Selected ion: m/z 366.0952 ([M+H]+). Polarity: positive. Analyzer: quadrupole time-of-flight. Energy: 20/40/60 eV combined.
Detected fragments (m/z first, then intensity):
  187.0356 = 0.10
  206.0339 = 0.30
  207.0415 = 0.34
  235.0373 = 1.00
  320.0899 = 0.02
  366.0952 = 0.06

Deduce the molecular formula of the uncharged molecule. C18H14F3NO4
Structure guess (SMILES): O=C(O)C1CN(C(=O)c2ccc(-c3cc(F)c(F)c(F)c3)cc2)CCO1
What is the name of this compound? 4-{3',4',5'-trifluoro-[1,1'-biphenyl]-4-carbonyl}morpholine-2-carboxylic acid
